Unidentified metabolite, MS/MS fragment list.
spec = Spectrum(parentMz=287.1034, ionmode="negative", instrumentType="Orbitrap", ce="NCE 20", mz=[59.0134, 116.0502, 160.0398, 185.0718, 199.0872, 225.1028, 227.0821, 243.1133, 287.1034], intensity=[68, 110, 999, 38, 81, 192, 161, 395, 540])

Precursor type [M-H]-; M(neutral) = 287.1034 + 1.0073 = 288.1107 Da.
Searched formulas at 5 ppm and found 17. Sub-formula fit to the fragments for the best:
C15H16N2O4 -1.1 ppm, 100%
C9H17N6O3P +2.4 ppm, 71%
C8H13FN8O3 +4.2 ppm, 71%
Fragment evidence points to C15H16N2O4; deviation -1.1 ppm, 9 rings plus double bonds.
Given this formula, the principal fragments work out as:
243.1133 C14H15N2O2-, loss of carbon dioxide (CO2)
227.0821 C13H11N2O2-, loss of acetic acid (C2H4O2)
225.1028 C14H13N2O-, loss of CH2O3
199.0872 C12H11N2O-, loss of C3H4O3
185.0718 C11H9N2O-, loss of C4H6O3
116.0502 C8H6N-, loss of C7H9NO4
59.0134 C2H3O2-, loss of C13H12N2O2; acetate or sugar cross-ring ion
Fragment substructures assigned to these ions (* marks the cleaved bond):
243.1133 *CC1CN(C(=O)c2cc3ccccc3[nH]2)CCO1
227.0821 *C1CN(C(=O)c2cc3ccccc3[nH]2)CCO1
199.0872 *CCN(C*)C(=O)c1cc2ccccc2[nH]1
116.0502 *c1cc2ccccc2[nH]1
Everything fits O=C(O)CC1CN(C(=O)c2cc3ccccc3[nH]2)CCO1, a C15H16N2O4 molecule.
